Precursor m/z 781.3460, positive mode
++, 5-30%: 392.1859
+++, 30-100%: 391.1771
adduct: [2M+H]+
formula: C22H22N4O3
precursor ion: C44H45N8O6+
instrument: Bruker timsTOF Pro 2
collision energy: 20 eV
ccs: 265.4
